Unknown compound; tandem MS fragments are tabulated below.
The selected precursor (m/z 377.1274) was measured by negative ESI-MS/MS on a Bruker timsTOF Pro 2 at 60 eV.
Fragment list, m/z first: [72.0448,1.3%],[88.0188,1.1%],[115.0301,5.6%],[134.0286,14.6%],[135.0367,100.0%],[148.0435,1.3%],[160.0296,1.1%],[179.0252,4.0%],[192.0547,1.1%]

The [M-H]- assignment implies a neutral mass of 377.1274 + 1.0073 = 378.1347 Da.
Formula: C17H19FN4O5, +1.9 ppm, RDBE 10 (one of 125 candidates at 10 ppm).
MS2 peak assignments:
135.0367 C7H4FN2-, loss of C10H14N2O5
134.0286 C7H3FN2-, loss of C10H15N2O5
115.0301 C7H3N2-, loss of C10H15FN2O5
Record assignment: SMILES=OC(=O)CN(CC1CN(C(=O)c2cc(F)cc3[nH]cnc23)CCO1)C(C)=O; formula=C17H19FN4O5
